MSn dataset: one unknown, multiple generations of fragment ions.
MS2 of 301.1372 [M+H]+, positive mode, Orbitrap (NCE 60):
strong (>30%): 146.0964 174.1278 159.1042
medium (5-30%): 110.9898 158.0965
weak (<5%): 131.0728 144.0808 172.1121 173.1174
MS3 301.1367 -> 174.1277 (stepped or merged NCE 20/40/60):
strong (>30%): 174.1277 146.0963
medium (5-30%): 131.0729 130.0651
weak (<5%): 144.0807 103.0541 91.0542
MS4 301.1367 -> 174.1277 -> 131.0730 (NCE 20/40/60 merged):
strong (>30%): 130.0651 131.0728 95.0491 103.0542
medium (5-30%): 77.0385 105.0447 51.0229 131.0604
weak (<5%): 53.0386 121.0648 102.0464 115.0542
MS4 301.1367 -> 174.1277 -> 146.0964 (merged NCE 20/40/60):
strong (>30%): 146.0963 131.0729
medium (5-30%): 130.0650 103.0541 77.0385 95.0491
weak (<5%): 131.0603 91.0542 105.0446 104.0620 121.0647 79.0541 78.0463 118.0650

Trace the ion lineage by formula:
C17H21N2OS+ -(C5H5NOS)-> C12H16N+ -(C3H7)-> C9H9N+
C17H21N2OS+ -(C5H5NOS)-> C12H16N+ -(C2H4)-> C10H12N+
Q: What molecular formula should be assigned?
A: C17H20N2OS
Q: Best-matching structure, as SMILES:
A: CN1CCCc2cc(CCNC(=O)c3cccs3)ccc21
